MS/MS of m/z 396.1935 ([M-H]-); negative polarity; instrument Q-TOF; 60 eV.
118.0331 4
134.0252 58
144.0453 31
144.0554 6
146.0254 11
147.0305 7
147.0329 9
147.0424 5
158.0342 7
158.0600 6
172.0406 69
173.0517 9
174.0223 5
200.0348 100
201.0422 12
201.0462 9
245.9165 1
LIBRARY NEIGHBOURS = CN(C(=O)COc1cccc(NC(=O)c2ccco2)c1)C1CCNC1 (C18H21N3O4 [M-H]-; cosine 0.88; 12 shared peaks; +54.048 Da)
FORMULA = C22H27N3O4
SMILES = O=C(Nc1cccc(OCC(=O)N2CCCC3CNCCCC32)c1)c1ccco1
